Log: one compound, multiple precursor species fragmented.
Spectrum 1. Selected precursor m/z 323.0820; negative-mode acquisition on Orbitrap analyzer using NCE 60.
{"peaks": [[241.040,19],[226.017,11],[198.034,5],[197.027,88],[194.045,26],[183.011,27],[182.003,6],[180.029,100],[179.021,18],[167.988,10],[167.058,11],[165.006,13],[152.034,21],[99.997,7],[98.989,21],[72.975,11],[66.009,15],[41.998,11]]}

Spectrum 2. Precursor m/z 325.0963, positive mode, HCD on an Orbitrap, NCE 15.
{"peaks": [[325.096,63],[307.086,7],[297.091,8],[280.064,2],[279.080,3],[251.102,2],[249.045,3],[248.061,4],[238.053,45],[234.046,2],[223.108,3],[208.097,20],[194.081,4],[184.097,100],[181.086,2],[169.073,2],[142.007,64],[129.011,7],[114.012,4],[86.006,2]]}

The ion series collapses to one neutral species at 324.0893 from 323.0820 as [M-H]-; 324.0890 from 325.0963 as [M+H]+.
Formula	C13H16N4O4S
Fragments	from the [M+H]+ precursor, 307.086 C13H15N4O3S+; 238.053 C11H12NO3S+; 208.097 C11H14NO3+; 184.097 C9H14NO3+; 142.007 C4H4N3OS+
Name	2-(1H-1,2,3-triazol-5-ylsulfanyl)-N-(3,4,5-trimethoxyphenyl)acetamide
Smiles	COc1c(OC)cc(NC(=O)CSc2cn[nH]n2)cc1OC
